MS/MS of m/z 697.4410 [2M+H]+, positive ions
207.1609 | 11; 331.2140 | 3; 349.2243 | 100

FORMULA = C18H28N4O3
FRAGMENTS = 349.2243 C18H29N4O3+, 207.1609 C11H19N4+
SMILES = O=C(C(O)C1CCOCC1)N1CCC(c2nnc3n2CCCC3)CC1
INSTRUMENT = Bruker timsTOF Pro 2
COLLISION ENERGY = stepped 20/40/60 eV
CCS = 263.3
